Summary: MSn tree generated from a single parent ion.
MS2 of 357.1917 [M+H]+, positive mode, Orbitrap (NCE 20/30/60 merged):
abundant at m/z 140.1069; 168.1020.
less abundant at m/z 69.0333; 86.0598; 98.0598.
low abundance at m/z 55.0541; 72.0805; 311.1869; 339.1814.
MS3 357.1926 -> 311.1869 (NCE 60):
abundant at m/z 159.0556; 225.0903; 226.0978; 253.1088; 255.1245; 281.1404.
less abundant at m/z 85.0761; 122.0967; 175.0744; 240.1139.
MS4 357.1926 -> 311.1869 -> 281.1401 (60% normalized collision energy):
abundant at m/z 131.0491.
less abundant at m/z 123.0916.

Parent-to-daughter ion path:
C19H25N4O3+ -(CH2O2)-> C18H23N4O+ -(C2H6)-> C16H17N4O+
Molecular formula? C19H24N4O3. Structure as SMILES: COc1ccccc1-c1cc(NC(=O)C(C(C)C)N2CCCC2=O)n[nH]1. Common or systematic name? N-[3-(2-methoxyphenyl)-1H-pyrazol-5-yl]-3-methyl-2-(2-oxopyrrolidin-1-yl)butanamide.
